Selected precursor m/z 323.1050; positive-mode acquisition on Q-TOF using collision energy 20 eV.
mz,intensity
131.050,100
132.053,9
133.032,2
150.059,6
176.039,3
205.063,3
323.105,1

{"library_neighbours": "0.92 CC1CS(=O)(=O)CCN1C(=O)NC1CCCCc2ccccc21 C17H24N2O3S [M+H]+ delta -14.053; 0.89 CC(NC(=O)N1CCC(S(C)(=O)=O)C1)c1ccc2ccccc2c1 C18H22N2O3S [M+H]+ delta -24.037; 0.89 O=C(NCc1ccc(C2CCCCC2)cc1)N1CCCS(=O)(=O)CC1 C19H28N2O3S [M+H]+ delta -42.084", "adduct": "[M+H]+", "neutral_mass": "322.0987", "formula": "C15H18N2O4S", "smiles": "O=C(NCc1cc2ccccc2o1)NCC1CCS(=O)(=O)C1"}
